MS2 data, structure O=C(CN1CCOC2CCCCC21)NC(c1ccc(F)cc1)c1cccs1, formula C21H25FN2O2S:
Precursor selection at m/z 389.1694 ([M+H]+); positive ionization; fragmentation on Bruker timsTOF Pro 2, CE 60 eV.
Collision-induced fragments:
127.055 (5)
133.046 (2)
146.054 (6)
147.061 (35)
171.027 (14)
189.018 (6) <C11H6FS+>
190.025 (7) <C11H7FS+>
191.033 (100) <C11H8FS+>
